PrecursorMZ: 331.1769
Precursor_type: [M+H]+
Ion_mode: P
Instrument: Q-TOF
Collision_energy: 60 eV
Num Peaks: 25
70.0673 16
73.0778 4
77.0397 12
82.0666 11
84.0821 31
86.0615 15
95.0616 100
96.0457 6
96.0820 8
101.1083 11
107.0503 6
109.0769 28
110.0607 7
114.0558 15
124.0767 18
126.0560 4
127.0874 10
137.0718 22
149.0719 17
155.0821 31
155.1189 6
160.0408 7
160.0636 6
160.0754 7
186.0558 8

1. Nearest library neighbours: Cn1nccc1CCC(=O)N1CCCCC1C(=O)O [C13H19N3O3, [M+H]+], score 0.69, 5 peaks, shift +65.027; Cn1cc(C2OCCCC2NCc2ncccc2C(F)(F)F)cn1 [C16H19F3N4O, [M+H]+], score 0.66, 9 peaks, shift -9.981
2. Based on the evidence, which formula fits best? C17H22N4O3
3. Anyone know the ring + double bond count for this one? 9
4. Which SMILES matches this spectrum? COc1ccc(-c2noc(CCC(=O)N(C)C3CCNC3)n2)cc1
